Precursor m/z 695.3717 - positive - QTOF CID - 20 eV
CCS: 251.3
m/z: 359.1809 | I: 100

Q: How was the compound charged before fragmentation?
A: [2M+Na]+
Q: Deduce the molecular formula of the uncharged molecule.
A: C15H24N6O3
Q: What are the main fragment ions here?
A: 359.1809 C15H24N6NaO3+
